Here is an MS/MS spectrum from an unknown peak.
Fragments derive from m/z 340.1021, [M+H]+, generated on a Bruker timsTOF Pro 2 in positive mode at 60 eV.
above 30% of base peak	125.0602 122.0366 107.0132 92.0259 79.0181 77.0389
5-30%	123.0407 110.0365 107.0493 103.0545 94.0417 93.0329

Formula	C16H18FNO4S
Groups	methoxy; sulfonamide; benzene ring; aryl fluoride
Smiles	COc1ccc(S(=O)(=O)NCCc2ccc(F)cc2)c(OC)c1
